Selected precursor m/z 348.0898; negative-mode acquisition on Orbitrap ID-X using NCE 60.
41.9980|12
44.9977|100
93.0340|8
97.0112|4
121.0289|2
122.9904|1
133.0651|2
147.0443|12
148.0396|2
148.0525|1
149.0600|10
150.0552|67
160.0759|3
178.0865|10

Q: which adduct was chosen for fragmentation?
[M+HCOO]-
Possible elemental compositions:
C10H18N5O2PS (-0.9 ppm), C11H18ClN5OS (-1.5 ppm), C10H22ClNO5S (+2.9 ppm), C16H17NO3S (-4.3 ppm), C12H13N7OS (+4.5 ppm); 24 CHNOPSFCl formulas within 5 ppm
Neutral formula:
C16H17NO3S
Which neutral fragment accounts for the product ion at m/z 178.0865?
C7H6O3S
Any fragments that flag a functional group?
41.9980 = cyanate
In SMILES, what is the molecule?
C(C(=O)NCC1(O)CCOc2ccccc21)c1cccs1
